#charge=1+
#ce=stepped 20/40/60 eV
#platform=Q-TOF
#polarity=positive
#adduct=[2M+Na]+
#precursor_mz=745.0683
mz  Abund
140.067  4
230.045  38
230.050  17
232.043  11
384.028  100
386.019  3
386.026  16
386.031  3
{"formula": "C14H16ClNO6S", "fragments": "230.045 C12H8NO4+; 140.067 C5H11NNaO2+", "groups": "ester; amide; sulfone; phenol; benzene ring; aryl chloride", "smiles": "C1CS(=O)(=O)CC1N(C)C(=O)COC(=O)c1ccc(Cl)cc1O"}
